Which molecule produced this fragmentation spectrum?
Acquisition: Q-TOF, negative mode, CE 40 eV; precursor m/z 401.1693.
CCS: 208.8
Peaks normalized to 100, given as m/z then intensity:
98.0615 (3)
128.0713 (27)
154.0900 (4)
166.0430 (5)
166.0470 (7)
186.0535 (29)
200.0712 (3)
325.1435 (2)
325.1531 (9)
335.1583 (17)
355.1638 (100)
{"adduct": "[M+HCOO]-", "neutral_mass": "356.1712", "fragments": "355.1638 C18H22F3N2O2-, 325.1531 C17H20F3N2O-, 186.0535 C9H7F3N-, 166.0470 C9H6F2N-, 128.0713 C6H10NO2-", "neutral_losses": "CH2O2 (formic acid from the adduct) to 355.1638", "formula": "C18H23F3N2O2", "rdbe": "7", "groups": "amide, tertiary amine, benzene ring, pyrrolidine, trifluoromethyl", "smiles": "O=C(NC1CCN(Cc2ccc(C(F)(F)F)cc2)C1)C1CCOCC1"}
